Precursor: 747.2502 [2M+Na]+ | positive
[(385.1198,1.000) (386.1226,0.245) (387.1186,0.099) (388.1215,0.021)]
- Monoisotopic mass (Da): 362.1300
- Which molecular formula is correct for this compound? C18H22N2O4S
- Instrument: Bruker timsTOF Pro 2
- Energy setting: 40 eV
- CCS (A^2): 268.1
